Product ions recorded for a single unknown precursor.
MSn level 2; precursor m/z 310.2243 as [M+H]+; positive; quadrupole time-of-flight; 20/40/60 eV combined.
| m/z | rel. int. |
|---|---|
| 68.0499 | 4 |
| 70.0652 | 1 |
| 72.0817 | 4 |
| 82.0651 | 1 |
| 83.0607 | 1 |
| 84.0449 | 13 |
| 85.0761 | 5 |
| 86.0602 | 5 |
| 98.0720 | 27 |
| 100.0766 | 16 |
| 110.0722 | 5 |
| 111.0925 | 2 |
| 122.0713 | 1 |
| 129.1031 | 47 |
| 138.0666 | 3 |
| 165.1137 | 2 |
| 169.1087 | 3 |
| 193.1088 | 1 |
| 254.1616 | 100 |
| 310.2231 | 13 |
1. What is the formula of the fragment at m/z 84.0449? C4H6NO+
2. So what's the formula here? C15H27N5O2
3. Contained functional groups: amide, alcohol, secondary amine, tertiary amine, pyrrolidine, pyrazole
4. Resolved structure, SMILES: Cc1cc(NC(=O)CN(C)C2CNCC2O)n(C(C)(C)C)n1
